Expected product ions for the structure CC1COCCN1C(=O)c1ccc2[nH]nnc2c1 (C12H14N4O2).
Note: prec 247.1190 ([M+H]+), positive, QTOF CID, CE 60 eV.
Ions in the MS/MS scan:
mz | 90.0343 | 118.0296 | 63.0229 | 118.0404 | 62.0148 | 146.0339 | 70.0285
Relative intensity | 100 | 25 | 19 | 6 | 5 | 4 | 2
label | - | - | - | C6H4N3+ | - | C7H4N3O+ | C3H4NO+
Ion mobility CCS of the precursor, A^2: 157.0
